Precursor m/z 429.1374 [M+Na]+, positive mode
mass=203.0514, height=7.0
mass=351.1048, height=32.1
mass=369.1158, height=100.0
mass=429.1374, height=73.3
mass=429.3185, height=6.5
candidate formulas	C14H26F3N2O6P (+0.3 ppm), C19H20F6N2O (+0.5 ppm), C17H26O11 (+1.6 ppm), C13H25F3N4O5S (-3.9 ppm); 83 CHNOPSFCl formulas within 5 ppm
formula	C17H26O11
class	Terpene glycosides
np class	Terpenoids / Monoterpenoids
groups	ester, alcohol, glycoside
smiles	CC(=O)OC1(C)CC(O)C2(O)C=COC(OC3OC(CO)C(O)C(O)C3O)C12
name	8-O-Acetylharpagide
main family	Lamiaceae
instrument	Orbitrap ID-X
collision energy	20% (normalized)
